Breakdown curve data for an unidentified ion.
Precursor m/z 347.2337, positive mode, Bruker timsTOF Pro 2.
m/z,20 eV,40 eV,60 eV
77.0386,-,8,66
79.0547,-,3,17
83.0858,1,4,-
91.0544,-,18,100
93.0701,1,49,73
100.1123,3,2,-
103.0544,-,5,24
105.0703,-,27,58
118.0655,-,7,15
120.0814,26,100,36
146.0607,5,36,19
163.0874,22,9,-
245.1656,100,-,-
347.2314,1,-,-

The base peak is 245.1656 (C15H21N2O+) when the collision energy is low and 91.0544 (C7H7+) when it is high.
1. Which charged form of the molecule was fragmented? [M+H]+
2. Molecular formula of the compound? C20H30N2O3
3. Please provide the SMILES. CC(NC(=O)NCc1ccc(COC2CCOCC2)cc1)C1CCC1
4. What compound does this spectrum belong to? 3-(1-cyclobutylethyl)-1-({4-[(oxan-4-yloxy)methyl]phenyl}methyl)urea
